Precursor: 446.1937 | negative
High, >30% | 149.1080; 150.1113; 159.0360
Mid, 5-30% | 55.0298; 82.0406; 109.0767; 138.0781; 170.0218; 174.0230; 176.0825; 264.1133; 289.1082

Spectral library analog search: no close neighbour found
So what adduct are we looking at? [M-H]-
So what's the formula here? C21H24F3N7O
Annotated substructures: amide; nitrile; benzene ring; trifluoromethyl
In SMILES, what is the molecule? CNc1nc(C)nc(NC2CCCC(C(=O)NCc3ccc(C#N)cc3C(F)(F)F)C2)n1
Instrument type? Orbitrap ID-X
CE: 60% (normalized)
